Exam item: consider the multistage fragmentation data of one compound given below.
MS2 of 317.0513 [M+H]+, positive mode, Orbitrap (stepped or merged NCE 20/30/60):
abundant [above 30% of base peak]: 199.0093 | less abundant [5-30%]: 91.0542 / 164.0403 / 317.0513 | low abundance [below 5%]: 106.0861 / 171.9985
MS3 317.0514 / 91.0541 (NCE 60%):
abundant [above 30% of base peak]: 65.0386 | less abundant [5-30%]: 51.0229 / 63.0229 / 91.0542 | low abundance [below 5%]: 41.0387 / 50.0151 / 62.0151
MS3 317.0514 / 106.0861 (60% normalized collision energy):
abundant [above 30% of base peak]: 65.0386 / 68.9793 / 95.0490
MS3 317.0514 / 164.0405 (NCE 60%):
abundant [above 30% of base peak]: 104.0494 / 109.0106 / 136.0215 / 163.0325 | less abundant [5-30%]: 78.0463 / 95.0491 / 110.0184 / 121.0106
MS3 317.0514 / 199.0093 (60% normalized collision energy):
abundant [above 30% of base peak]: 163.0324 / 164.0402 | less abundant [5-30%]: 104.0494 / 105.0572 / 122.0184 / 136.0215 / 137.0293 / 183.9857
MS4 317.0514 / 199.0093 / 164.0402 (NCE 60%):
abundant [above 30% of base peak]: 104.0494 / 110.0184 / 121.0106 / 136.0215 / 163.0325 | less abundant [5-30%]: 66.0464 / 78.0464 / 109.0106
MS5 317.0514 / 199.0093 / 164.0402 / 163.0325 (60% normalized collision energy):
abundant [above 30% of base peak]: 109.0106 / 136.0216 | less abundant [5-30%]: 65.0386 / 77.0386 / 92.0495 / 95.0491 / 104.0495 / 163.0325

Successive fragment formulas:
C16H14ClN2OS+, minus C9H7ClN2OS gives C7H7+
C16H14ClN2OS+, minus C8H6ClO gives C8H8N2S+
C16H14ClN2OS+, minus C8H6O gives C8H8ClN2S+, minus Cl gives C8H8N2S+, minus H gives C8H7N2S+
Proposed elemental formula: C16H13ClN2OS. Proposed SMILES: Cc1cc2sc(NC(=O)Cc3ccccc3)nc2cc1Cl.
